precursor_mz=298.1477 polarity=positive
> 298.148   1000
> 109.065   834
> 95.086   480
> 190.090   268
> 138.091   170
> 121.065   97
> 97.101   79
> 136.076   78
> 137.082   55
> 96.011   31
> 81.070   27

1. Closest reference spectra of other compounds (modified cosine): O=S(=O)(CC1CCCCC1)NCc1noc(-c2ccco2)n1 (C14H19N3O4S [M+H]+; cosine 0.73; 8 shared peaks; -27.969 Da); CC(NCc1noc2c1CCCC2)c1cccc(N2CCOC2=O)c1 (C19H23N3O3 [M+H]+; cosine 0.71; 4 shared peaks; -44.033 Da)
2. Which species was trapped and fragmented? [M+H-CH3OH]+
3. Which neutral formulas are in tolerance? C16H27NO4S (+1.7 ppm), C13H28FNO5S (-1.8 ppm), C14H30ClFNO2P (-6.2 ppm), C13H29Cl2N3O2 (+9.0 ppm); 34 CHNOPSFCl formulas within 10 ppm
4. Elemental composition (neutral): C16H27NO4S
5. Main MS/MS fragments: 190.090 C8H16NO2S+, 138.091 C8H12NO+, 137.082 C8H11NO+, 136.076 C8H10NO+, 121.065 C8H9O+, 109.065 C7H9O+, 97.101 C7H13+, 95.086 C7H11+
6. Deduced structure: COC(=O)C1CC12CCN(S(=O)(=O)CCC1CCCC1)CC2
7. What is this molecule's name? methyl 6-(2-cyclopentylethanesulfonyl)-6-azaspiro[2.5]octane-1-carboxylate
8. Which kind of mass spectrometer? Bruker timsTOF Pro 2
9. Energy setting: 20 eV
10. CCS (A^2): 177.1
